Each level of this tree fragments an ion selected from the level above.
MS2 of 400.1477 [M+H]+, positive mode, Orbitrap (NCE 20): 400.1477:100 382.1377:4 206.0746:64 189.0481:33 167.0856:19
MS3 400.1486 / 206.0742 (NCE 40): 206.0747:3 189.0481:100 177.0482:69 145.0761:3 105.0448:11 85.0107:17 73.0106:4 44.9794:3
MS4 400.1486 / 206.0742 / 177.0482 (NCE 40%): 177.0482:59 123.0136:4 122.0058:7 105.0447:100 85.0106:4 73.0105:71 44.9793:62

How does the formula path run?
C24H22N3OS+, minus C14H10O gives C10H12N3S+, minus CH3N gives C9H9N2S+
{"formula": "C24H21N3OS", "smiles": "n1c(CCNC(=O)C(c2ccccc2)c2ccccc2)csc1-c1ccccn1"}
